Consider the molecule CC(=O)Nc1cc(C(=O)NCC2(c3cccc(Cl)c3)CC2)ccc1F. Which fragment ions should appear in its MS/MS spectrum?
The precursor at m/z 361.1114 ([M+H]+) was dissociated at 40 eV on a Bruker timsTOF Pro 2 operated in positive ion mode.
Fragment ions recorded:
                   MZ    Relative intensity
              110.041                    29
              112.056                     5
              125.016                     4
              129.070                     7
              130.079                    13
              138.036                    26
              152.051                    14
              180.046                   100
